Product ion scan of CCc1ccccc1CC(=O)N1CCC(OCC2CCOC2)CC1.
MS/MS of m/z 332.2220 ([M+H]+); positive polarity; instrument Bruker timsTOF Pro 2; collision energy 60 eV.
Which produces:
# High
91.055 / 117.070 / 119.086
# Mid
77.039 / 84.081 / 103.055 / 104.062 / 115.055
